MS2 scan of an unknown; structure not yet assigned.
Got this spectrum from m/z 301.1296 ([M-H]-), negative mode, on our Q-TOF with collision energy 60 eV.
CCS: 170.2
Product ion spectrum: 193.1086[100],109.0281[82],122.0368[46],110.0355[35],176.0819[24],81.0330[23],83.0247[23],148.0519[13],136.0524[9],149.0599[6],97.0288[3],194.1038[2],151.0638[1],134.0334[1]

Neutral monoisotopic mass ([M-H]-): 301.1296 + 1.0073 = 302.1369 Da
Of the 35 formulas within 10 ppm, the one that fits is C15H18N4O3 (-3.4 ppm, RDBE 9).
Annotated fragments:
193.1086 C9H13N4O-, loss of C6H4O2
176.0819 C9H10N3O-, loss of C6H7NO2
148.0519 C7H6N3O-, loss of C8H11NO2
122.0368 C5H4N3O-, loss of C10H13NO2
110.0355 C4H4N3O-, loss of C11H13NO2
109.0281 C6H5O2-, loss of C9H12N4O
81.0330 C5H5O-, loss of C10H12N4O2
Verdict: 2-(furan-3-yl)-N-[1-(3-oxo-3,4-dihydropyrazin-2-yl)piperidin-3-yl]acetamide, formula C15H18N4O3, SMILES O=C(Cc1ccoc1)NC1CCCN(c2ncc[nH]c2=O)C1.
